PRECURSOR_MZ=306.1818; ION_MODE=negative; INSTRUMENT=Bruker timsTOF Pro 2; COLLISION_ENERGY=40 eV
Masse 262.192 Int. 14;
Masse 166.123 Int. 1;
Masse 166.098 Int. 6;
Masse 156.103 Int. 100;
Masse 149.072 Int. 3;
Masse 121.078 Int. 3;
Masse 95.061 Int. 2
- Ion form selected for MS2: [M-H]-
- Suggest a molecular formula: C16H25N3O3
- Any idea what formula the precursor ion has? C16H24N3O3-
- Identify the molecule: 1-[3-(1,3-dimethyl-1H-pyrazol-4-yl)propanamido]-4-methylcyclohexane-1-carboxylic acid
- Inferred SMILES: Cc1nn(C)cc1CCC(=O)NC1(C(=O)O)CCC(C)CC1
